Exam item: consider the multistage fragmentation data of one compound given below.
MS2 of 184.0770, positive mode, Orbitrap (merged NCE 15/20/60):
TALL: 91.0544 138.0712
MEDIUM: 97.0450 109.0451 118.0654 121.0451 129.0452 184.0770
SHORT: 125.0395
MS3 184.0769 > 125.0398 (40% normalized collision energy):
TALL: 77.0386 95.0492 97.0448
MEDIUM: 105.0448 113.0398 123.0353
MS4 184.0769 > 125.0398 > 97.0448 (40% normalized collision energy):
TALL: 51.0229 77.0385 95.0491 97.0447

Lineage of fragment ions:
C9H11FNO2+ -(C2H5NO)-> C7H6FO+ -(CO)-> C6H6F+
Question: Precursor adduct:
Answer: [M+H]+
Question: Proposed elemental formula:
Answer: C9H10FNO2
Question: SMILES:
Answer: C(=O)(O)C(N)Cc1ccc(F)cc1
Question: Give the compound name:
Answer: p-FLUOROPHENYLALANINE
